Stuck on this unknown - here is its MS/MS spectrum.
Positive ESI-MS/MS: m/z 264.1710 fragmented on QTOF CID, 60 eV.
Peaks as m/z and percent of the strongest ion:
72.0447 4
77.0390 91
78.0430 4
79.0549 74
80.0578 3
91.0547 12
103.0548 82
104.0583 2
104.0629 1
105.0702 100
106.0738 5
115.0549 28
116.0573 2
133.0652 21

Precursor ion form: [M+H]+. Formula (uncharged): C14H21N3O2. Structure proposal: CCc1ccccc1C(=O)NCCNC(=O)N(C)C.
